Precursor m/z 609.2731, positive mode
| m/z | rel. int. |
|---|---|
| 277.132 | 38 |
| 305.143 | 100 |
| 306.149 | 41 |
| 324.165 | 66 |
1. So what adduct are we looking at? [2M+H]+
2. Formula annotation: C18H16N4O
3. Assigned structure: Cc1cccc2c1CCN2C(=O)c1cccc(-n2ccnn2)c1
4. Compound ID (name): 4-methyl-1-[3-(1H-1,2,3-triazol-1-yl)benzoyl]-2,3-dihydro-1H-indole
5. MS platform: Bruker timsTOF Pro 2
6. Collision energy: 40 eV
7. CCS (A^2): 235.2
